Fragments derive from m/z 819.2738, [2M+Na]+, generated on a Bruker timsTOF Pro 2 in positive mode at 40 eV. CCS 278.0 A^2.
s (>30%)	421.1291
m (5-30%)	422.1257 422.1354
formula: C20H22N4O3S
